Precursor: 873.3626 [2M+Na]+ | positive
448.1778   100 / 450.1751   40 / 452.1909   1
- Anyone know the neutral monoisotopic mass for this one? 425.1870
- Neutral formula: C24H28ClN3O2
- Equivalents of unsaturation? 12
- MS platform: Bruker timsTOF Pro 2
- Energy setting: 60 eV
- CCS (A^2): 289.3
